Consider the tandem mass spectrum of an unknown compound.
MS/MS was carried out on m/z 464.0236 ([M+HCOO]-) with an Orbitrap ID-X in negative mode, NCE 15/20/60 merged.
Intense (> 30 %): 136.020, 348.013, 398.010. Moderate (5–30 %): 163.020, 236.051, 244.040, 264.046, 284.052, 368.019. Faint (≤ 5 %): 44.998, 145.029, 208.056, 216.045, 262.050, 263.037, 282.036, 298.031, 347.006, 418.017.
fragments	418.017 C17H9F5NO4S-, 284.052 C16H8F2NO2-, 282.036 C16H6F2NO2-, 163.020 C9H4FO2-, 136.020 C7H3FNO-
formula	C17H10F5NO4S
rdbe	11
class	Organic oxygen compounds > Organooxygen compounds > Ethers
groups	sulfone; alcohol; nitrile; benzene ring; aryl fluoride
name	(Rac)-PT2399
smiles	N#Cc1cc(F)cc(Oc2ccc(S(=O)(=O)C(F)F)c3c2CC(F)(F)C3O)c1
